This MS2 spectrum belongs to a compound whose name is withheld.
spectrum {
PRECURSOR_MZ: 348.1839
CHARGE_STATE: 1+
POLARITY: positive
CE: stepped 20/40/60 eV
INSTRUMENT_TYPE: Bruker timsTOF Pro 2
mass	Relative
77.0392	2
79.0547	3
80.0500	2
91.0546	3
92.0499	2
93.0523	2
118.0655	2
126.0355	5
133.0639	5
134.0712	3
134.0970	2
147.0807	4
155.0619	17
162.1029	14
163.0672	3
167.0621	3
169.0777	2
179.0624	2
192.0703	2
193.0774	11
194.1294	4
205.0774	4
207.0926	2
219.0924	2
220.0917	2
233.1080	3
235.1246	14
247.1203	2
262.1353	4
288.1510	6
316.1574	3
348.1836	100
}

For [M+H]+ the neutral molecule weighs 348.1839 - 1.0073 = 347.1766.
Formula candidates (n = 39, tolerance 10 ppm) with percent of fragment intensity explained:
C18H26N3O2P +1.0 ppm, 92%
C17H22FN5O2 +2.5 ppm, 95%
C20H21N5O +5.8 ppm, 94%
C22H22FN3 -9.1 ppm, 91%
Coverage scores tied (C17H22FN5O2, C20H21N5O); formula set to C17H22FN5O2 (+2.5 ppm, RDBE 9).
Fragment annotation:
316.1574 C16H19FN5O+, loss of methanol (CH4O)
235.1246 C13H16FN2O+, loss of C4H7N3O
205.0774 C11H10FN2O+, loss of C6H13N3O
193.0774 C10H10FN2O+, loss of C7H13N3O
162.1029 C9H12N3+, loss of C8H11FN2O2
155.0619 C7H8FN2O+, loss of C10H15N3O
134.0712 C7H8N3+, loss of C10H15FN2O2
126.0355 C6H5FNO+, loss of C11H18N4O
91.0546 C7H7+, loss of C10H16FN5O2
We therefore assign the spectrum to COCc1n[nH]c(C2CN(c3cc(CO)c(F)cn3)CC2C2CC2)n1, a compound of formula C17H22FN5O2.
Isomers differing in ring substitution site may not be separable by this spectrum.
